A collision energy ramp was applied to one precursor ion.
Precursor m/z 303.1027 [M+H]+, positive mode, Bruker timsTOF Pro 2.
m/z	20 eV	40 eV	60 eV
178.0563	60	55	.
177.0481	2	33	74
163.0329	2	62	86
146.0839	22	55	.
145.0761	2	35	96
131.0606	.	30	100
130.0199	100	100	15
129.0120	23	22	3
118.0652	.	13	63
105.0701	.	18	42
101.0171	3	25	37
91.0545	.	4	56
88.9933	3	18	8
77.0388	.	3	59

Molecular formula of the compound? C13H14N6OS
Putative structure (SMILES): Cc1cc(C)cc(-n2nnnc2SCc2nnc(C)o2)c1
